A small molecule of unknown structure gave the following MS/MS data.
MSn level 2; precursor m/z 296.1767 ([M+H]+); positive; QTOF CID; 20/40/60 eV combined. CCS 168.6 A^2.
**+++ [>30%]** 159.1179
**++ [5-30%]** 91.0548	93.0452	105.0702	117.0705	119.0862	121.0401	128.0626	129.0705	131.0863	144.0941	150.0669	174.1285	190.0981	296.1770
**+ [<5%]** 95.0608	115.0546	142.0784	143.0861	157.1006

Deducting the [M+H]+ adduct from the precursor gives 296.1767 - 1.0073 = 295.1694 Da.
Got 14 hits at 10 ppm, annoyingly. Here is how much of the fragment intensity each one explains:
C15H22FN3O2 -0.6 ppm, 99%
C18H21N3O +3.3 ppm, 99%
C15H25N3OS -8.2 ppm, 99%
Result: C18H21N3O (+3.3 ppm, RDBE 10). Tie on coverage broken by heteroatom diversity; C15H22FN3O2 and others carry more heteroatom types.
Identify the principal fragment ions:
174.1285 C12H16N+, loss of C6H6N2O
159.1179 C12H15+, loss of C6H7N3O
144.0941 C11H12+, loss of C7H10N3O
129.0705 C10H9+, loss of C8H13N3O
93.0452 C5H5N2+, loss of C13H17NO
Possible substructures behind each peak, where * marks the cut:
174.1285 *N1CCCC1c1ccc(C)c(C)c1
159.1179 *CCCC(*)c1ccc(C)c(C)c1
144.0941 *CCC(*)c1ccc(C)c(C)c1
129.0705 *CC(*)c1ccc(C)c(C)c1
Identified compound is 2-[2-(3,4-dimethylphenyl)pyrrolidine-1-carbonyl]-3-methylpyrazine; C18H21N3O; Cc1ccc(C2CCCN2C(=O)c2nccnc2C)cc1C
